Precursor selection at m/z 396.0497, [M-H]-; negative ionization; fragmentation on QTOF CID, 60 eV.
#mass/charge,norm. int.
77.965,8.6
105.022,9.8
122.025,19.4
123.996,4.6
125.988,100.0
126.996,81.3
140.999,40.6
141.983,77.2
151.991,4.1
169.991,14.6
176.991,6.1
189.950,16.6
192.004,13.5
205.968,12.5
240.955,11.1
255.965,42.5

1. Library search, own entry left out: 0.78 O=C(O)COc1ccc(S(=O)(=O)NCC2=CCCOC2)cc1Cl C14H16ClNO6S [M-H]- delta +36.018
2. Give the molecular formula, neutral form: C15H18ClF2NO5S
3. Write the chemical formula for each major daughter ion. 255.965 C7H5ClF2NO3S-, 189.950 C6H3ClO3S-, 126.996 C6H4ClO-
4. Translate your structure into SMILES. O=C(O)CCC1CCN(S(=O)(=O)c2ccc(OC(F)F)c(Cl)c2)CC1
